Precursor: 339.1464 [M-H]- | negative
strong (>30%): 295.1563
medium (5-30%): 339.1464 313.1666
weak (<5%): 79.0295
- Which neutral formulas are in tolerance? C18H20N4O3 (+0.4 ppm), C16H22F2N4S (+1.0 ppm), C11H17FN10O2 (+4.9 ppm), C11H25FN6OS2 (+6.3 ppm), C18H25FO3S (+8.3 ppm); 50 CHNOPSFCl formulas within 10 ppm
- From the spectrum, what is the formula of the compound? C18H20N4O3
- Main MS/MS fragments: 295.1563 C17H19N4O-, 79.0295 C4H3N2-
- RDBE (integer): 11
- Can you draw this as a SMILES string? O=C(O)c1cnc(C(=O)Nc2ccc(CCN3CCCC3)cc2)cn1
- Compound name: 5-({4-[2-(pyrrolidin-1-yl)ethyl]phenyl}carbamoyl)pyrazine-2-carboxylic acid
- Instrument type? Bruker timsTOF Pro 2
- Energy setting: 20 eV
- Collision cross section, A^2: 213.8
